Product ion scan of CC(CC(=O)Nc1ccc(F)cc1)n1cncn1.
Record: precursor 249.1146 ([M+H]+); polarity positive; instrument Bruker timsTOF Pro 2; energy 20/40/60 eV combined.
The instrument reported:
70.040;7.0, 75.023;2.6, 83.030;32.5, 95.030;7.8, 110.041;100.0, 138.036;95.7, 180.083;59.2, 249.115;14.9
CCS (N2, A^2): 160.2
